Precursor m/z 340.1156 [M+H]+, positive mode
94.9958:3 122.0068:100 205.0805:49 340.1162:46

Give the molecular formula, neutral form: C15H21N3O2S2. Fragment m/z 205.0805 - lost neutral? C4H9NO2S. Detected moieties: sulfone, tertiary amine, nitrile, piperidine, thiophene. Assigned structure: N#Cc1csc(CN2CCC(N3CCS(=O)(=O)CC3)CC2)c1. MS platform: Bruker timsTOF Pro 2. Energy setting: 20/40/60 eV combined. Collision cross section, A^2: 177.6.
